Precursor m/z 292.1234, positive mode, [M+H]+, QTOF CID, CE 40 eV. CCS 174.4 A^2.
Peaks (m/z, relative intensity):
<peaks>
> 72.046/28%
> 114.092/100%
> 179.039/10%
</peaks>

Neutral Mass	291.1154
Precursor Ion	C13H18N5OS+
Fragments	179.039 C7H7N4S+, 114.092 C6H12NO+, 72.046 C3H6NO+
Formula	C13H17N5OS
Rdbe	8
Groups	amide; thioether; pyridine
Smiles	CN(C)C(=O)CCCSc1n[nH]c(-c2cccnc2)n1
Name	N,N-dimethyl-4-{[5-(pyridin-3-yl)-1H-1,2,4-triazol-3-yl]sulfanyl}butanamide
